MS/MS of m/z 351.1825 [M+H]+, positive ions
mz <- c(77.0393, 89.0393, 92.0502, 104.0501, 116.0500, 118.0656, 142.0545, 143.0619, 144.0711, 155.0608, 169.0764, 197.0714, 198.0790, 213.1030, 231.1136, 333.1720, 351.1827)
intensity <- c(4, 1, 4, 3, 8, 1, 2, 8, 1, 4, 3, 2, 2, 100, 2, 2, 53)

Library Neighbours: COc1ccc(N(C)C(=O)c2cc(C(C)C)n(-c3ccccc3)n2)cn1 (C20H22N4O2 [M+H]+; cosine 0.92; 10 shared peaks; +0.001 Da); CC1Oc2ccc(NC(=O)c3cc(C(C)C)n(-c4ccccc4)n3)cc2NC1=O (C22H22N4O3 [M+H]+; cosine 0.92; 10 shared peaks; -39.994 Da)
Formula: C20H22N4O2
Diagnostic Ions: 77.0393 = phenyl
Rdbe: 12
Smiles: COc1ccc(C)nc1NC(=O)c1cc(C(C)C)n(-c2ccccc2)n1
Name: N-(3-methoxy-6-methylpyridin-2-yl)-1-phenyl-5-(propan-2-yl)-1H-pyrazole-3-carboxamide
Instrument: Bruker timsTOF Pro 2
Collision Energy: stepped 20/40/60 eV
Ccs: 190.2
